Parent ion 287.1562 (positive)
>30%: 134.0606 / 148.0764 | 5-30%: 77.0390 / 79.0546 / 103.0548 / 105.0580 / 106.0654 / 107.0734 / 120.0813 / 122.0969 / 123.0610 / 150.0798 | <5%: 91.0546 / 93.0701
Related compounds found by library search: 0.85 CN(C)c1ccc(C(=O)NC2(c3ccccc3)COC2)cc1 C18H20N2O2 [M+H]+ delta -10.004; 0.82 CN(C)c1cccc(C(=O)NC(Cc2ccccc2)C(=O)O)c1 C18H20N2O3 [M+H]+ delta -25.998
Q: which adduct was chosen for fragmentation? [M+H]+
Candidate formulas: C17H19FN2O (+2.7 ppm), C7H20F2N8S (-3.7 ppm), C12H25F2O3P (-7.0 ppm), C10H16F2N8 (+8.1 ppm); 20 CHNOPSFCl formulas within 10 ppm
Which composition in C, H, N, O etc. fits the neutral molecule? C17H19FN2O
Composition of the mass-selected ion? C17H20FN2O+
Informative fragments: 91.0546 = benzyl/tropylium; 77.0390 = phenyl
What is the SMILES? CN(C)c1ccc(C(=O)NCCc2cccc(F)c2)cc1
Title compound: 4-(dimethylamino)-N-[2-(3-fluorophenyl)ethyl]benzamide
Instrument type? Bruker timsTOF Pro 2
Energy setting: 40 eV
Collision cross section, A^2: 168.8
